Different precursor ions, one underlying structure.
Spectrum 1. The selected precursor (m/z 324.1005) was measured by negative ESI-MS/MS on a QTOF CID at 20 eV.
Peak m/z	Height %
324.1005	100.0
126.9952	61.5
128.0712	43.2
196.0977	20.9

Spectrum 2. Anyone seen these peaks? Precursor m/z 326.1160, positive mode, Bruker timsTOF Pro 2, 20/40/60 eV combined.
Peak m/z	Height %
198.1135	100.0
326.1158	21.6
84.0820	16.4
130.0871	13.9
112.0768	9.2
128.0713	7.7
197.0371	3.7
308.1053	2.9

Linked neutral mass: 325.1078 from 324.1005 as [M-H]-, 325.1087 from 326.1160 as [M+H]+
Q: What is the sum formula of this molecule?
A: C16H20ClNO4
Q: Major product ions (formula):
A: from the [M-H]- precursor, 196.0977 C10H14NO3-, 128.0712 C6H10NO2-, 126.9952 C6H4ClO-
Q: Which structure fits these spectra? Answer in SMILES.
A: c1(Cl)ccccc1OCCCC(=O)N1CCCC(C(=O)O)C1
